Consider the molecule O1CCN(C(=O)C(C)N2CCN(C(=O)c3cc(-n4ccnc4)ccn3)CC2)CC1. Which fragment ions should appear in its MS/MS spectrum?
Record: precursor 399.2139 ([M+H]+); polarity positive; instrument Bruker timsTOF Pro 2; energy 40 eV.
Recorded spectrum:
215.0932:1000(C11H11N4O+) 284.1512:708(C15H18N5O+) 112.0999:593(C6H12N2+) 241.1093:389(C13H13N4O+) 144.0562:121(C8H6N3+) 211.0979:47(C12H11N4+) 171.0673:46(C9H7N4+) 111.0922:35(C6H11N2+) 172.0512:34(C9H6N3O+) 266.1400:29(C15H16N5+)
